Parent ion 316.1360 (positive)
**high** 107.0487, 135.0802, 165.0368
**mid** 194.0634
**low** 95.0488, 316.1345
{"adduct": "[M+H]+", "formula": "C18H21NO2S", "smiles": "s1c(C(=O)NCc2ccc(OCC)cc2)cc2c1CCCC2", "instrument": "Orbitrap ID-X", "collision_energy": "stepped or merged NCE 15/20/60"}
